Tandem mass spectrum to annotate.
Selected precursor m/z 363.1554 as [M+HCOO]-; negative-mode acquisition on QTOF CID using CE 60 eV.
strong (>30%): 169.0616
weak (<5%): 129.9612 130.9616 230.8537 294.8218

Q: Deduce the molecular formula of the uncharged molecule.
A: C17H22N2O4
Q: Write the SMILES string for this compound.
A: COc1ccc2c(c1)C(C(=O)N1CCOC(C)C1C(N)=O)CC2
